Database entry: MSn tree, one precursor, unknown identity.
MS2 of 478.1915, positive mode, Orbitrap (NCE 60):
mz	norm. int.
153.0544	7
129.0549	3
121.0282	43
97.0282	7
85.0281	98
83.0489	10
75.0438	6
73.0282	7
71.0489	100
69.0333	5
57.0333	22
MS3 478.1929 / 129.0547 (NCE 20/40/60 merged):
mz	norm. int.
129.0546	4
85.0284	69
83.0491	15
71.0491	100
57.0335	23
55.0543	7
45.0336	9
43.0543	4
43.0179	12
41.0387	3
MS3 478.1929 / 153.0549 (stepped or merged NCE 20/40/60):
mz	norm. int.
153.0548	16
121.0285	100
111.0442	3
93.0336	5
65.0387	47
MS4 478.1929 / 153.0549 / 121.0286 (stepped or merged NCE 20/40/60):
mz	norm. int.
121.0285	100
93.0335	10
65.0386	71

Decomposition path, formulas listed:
C20H32NO12+, minus C14H23NO9 gives C6H9O3+
C20H32NO12+, minus C12H23NO9 gives C8H9O3+, minus CH4O gives C7H5O2+
ADDUCT	[M+NH4]+
FORMULA	C20H28O12
CLASS	Carbohydrates and carbohydrate conjugates
SMILES	COC(=O)c1ccccc1OC1OC(CO)C(O)C(O)C1OC1OC(C)C(O)C(O)C1O
